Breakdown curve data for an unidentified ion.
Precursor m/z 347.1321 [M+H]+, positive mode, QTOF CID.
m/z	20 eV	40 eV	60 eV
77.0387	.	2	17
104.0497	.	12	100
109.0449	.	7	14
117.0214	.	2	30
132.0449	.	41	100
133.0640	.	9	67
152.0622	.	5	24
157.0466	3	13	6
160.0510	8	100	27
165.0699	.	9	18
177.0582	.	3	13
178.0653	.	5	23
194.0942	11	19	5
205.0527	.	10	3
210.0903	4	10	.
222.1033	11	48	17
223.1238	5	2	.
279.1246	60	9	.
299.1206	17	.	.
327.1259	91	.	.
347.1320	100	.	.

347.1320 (C17H17F2N4O2+) dominates at low energy and 104.0497 (C7H6N+) at high energy.
1. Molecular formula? C17H16F2N4O2
2. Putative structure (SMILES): CN(Cc1cccc(OC(F)F)c1)C(=O)c1ccc2c(c1)nnn2C
